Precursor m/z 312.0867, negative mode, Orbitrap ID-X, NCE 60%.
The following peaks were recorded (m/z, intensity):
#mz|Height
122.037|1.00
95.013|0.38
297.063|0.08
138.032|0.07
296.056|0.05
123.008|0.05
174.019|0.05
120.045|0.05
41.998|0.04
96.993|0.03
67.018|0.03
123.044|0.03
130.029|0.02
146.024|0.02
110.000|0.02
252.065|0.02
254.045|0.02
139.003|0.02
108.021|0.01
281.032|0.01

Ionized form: [M-H]-. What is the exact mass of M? 313.0950. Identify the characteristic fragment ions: 41.998 = cyanate. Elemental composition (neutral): C17H15NO5. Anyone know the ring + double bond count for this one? 11. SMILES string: COc1cc(OC)cc(C(=O)Nc2ccc3c(c2)COC3=O)c1. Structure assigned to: 3,5-dimethoxy-N-(1-oxo-1,3-dihydro-2-benzofuran-5-yl)benzamide.
